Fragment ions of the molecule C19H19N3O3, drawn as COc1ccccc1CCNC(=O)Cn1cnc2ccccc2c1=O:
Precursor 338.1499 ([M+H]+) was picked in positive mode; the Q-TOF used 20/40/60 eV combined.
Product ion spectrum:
187.051 999 C10H7N2O2+
338.150 795 C19H20N3O3+
159.056 682 C9H7N2O+
129.045 339 C8H5N2+
147.056 260 C8H7N2O+
135.081 243 C9H11O+
91.055 142 C7H7+
105.070 130 C8H9+
152.108 95 C9H14NO+
147.080 86 C10H11O+
